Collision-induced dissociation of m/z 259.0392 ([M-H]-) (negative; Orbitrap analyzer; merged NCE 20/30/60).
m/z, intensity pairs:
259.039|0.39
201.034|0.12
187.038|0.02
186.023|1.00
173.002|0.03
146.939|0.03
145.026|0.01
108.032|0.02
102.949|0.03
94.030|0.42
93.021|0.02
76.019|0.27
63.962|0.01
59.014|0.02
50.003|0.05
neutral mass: 260.0467
precursor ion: C9H11N2O5S-
formula: C9H12N2O5S
rdbe: 5
groups: carboxylic acid; sulfonamide; pyridine
smiles: CCOc1ccc(S(=O)(=O)NCC(=O)O)cn1
